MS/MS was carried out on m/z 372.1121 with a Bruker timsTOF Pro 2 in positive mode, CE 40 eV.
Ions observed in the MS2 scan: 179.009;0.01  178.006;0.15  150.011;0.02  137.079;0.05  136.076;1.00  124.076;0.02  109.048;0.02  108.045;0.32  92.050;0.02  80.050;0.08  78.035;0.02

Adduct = [M+H]+
Neutral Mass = 371.1037
Fragments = 178.006 C9H5ClNO+, 136.076 C8H10NO+, 108.045 C6H6NO+
Formula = C19H18ClN3O3
Rdbe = 12
Groups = amide, benzene ring, pyridine, aryl chloride
Smiles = C(C)n1cccc(CNC(=O)c2c(-c3ccccc3Cl)noc2C)c1=O
